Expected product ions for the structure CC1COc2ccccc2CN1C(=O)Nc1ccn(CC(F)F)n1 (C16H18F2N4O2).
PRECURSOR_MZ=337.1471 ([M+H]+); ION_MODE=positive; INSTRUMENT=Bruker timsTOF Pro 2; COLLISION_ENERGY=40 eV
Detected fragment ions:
231.1055 100
174.0493 31
173.0638 48
164.1074 11
160.0687 5
154.0416 8
153.0574 4
147.0807 20
135.0807 3
119.0860 15
107.0497 24
91.0546 7
79.0547 2
77.0394 3
